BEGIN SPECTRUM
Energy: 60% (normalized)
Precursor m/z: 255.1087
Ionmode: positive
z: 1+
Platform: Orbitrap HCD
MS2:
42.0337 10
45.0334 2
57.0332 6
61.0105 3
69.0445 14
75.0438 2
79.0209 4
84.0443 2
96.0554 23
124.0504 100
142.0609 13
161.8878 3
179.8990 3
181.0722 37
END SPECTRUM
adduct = [M+H]+
neutral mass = 254.1015
precursor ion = C10H15N4O4+
fragments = 181.0722 C7H9N4O2+, 57.0332 C3H5O+
neutral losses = C3H6O2 (C3H6O2 (methyl acetate or propionic acid)) to 181.0722
formula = C10H14N4O4
rdbe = 6
class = Imidazopyrimidines / Purines and purine derivatives
np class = Alkaloids / Pseudoalkaloids
groups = alcohol, imidazole, pyrimidine
smiles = Cn1c(=O)c2c(ncn2CC(O)CO)n(C)c1=O
name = dyphylline
reported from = Haplophyllum tuberculatum, Haplophyllum patavinum
